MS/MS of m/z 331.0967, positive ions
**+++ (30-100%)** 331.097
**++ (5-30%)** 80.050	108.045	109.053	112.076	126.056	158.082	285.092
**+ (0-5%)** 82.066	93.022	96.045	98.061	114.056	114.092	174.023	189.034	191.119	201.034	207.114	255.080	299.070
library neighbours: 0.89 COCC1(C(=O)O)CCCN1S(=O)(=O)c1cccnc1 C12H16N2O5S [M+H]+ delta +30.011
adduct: [M+H]+
formula: C13H18N2O6S
fragments: 285.092 C12H17N2O4S+; 158.082 C7H12NO3+; 112.076 C6H10NO+; 109.053 C6H7NO+; 108.045 C6H6NO+
rdbe: 6
smiles: COCC1(C(=O)O)CCCN1S(=O)(=O)c1cncc(OC)c1
instrument: Bruker timsTOF Pro 2
collision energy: 20/40/60 eV combined
ccs: 170.4
